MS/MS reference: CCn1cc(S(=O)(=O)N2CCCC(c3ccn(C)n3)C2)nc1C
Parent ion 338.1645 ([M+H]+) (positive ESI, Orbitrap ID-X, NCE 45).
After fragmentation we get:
56.049;21 [C3H6N+]
57.057;8 [C3H7N+]
70.065;4 [C4H8N+]
95.060;73 [C5H7N2+]
96.068;5 [C5H8N2+]
97.076;4 [C5H9N2+]
109.076;24 [C6H9N2+]
111.092;7 [C6H11N2+]
121.076;5 [C7H9N2+]
135.092;26 [C8H11N2+]
137.107;5 [C8H13N2+]
147.092;3 [C9H11N2+]
149.107;55 [C9H13N2+]
164.118;40 [C9H14N3+]
173.038;4 [C6H9N2O2S+]
191.049;50
202.065;7 [C7H12N3O2S+]
228.080;100 [C9H14N3O2S+]
274.203;4
338.164;9 [C15H24N5O2S+]
